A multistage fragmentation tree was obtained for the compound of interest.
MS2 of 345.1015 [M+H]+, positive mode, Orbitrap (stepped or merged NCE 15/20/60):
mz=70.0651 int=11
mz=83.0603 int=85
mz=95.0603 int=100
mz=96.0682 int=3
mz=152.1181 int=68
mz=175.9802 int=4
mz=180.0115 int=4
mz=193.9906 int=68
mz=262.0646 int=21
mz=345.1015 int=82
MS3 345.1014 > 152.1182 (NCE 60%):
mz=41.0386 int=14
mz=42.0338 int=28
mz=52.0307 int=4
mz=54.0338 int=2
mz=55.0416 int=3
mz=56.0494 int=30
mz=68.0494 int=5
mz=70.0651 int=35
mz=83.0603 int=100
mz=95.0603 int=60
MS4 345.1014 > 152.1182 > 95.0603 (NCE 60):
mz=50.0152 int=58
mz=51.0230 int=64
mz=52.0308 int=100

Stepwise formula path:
C16H17N4O3S+ -(C8H3NO3S)-> C8H14N3+ -(C3H7N)-> C5H7N2+
{"formula": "C16H16N4O3S", "smiles": "Cn1nccc1CN(C(=O)c1cc2scc(C(=O)O)c2[nH]1)C1CC1"}
